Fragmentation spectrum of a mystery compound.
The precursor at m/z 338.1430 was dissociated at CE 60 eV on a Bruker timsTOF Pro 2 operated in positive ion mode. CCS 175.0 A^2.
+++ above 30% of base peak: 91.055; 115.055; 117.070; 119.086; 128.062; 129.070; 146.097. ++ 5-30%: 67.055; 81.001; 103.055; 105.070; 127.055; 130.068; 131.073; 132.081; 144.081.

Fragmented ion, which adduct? [M+H]+. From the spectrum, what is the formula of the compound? C17H23NO4S. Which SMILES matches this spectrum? CS(=O)(=O)CC1(CC(=O)N2CCc3ccccc3C2CO)CC1.
